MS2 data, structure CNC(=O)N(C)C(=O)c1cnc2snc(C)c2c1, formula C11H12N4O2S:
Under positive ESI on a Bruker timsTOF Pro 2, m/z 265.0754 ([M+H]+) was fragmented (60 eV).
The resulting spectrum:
dominant [>30%]: [149.017 [C7H5N2S+] 110.007 82.995 151.032 [C7H7N2S+]]
intermediate [5-30%]: [124.022 179.027 [C8H7N2OS+] 92.037 122.007 118.052 78.034 107.991 136.011 [C6H4N2S+] 151.011 68.980 150.015 98.006 80.050 105.045 90.034]
minor [<5%]: [112.002]
